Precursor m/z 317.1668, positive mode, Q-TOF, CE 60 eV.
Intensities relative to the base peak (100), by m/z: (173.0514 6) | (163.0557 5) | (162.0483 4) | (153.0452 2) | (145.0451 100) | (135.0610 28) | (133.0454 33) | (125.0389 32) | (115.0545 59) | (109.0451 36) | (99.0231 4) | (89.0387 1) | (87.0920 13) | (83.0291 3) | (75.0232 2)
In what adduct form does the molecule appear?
[M+H]+
Mass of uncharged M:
316.1587
Precursor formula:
C18H22FN2O2+
Fragment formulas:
163.0557 C10H8FO+; 145.0451 C10H6F+; 135.0610 C9H8F+; 133.0454 C9H6F+; 125.0389 C10H5+; 115.0545 C9H7+; 109.0451 C7H6F+; 87.0920 C4H11N2+
Fragment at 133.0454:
C9H6F+
How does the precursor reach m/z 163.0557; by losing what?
C8H14N2O
Which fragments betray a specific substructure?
109.0451 = fluorobenzyl
Anyone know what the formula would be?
C18H21FN2O2
Ring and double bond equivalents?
9
Which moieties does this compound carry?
amide, benzene ring, piperazine, aryl fluoride
Enter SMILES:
O=C(C1CC1)N1CCN(C(=O)C2CC2c2ccc(F)cc2)CC1
